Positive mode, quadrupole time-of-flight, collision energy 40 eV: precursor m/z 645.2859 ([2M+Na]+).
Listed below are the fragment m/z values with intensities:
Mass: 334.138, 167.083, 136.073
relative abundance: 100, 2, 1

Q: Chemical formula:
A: C14H21N3O5
Q: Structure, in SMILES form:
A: CNC(=O)C1(COC)CCCN1C(=O)c1cc(COC)on1
